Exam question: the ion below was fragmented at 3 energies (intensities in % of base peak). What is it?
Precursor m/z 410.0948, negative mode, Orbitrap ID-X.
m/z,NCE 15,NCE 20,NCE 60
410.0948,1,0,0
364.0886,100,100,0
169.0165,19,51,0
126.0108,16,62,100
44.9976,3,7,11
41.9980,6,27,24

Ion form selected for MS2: [M+HCOO]-. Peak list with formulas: 364.0886 C17H19ClN3O2S-, 41.9980 CNO-. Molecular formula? C17H20ClN3O2S. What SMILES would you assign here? c1c(Cl)cccc1NC(=O)NCC(c1cccs1)N1CCOCC1.
